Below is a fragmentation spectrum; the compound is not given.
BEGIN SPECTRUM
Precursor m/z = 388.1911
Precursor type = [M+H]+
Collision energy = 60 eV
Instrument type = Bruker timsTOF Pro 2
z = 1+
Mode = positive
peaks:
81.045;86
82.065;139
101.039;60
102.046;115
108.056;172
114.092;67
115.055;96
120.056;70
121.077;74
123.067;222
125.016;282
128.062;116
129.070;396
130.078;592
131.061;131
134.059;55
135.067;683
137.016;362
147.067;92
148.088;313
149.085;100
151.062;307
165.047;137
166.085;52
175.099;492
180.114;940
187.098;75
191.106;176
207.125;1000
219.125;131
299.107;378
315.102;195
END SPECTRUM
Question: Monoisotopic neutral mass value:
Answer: 387.1826
Question: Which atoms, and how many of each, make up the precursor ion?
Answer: C20H27ClN5O+
Question: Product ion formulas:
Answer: 299.107 C16H16ClN4+, 180.114 C9H14N3O+, 135.067 C6H7N4+, 130.078 C10H10+, 129.070 C10H9+
Question: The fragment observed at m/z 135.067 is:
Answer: C6H7N4+
Question: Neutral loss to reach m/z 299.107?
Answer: C4H11NO
Question: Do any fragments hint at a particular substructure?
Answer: 125.016 = chlorobenzyl
Question: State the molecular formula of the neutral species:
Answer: C20H26ClN5O
Question: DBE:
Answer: 10
Question: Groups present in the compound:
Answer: methoxy, primary amine, aniline nitrogen, benzene ring, pyrrolidine, pyrimidine, aryl chloride
Question: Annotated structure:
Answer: C1C(OC)CN(c2cc(NCC3(c4cccc(Cl)c4)CC3)ncn2)C1CN
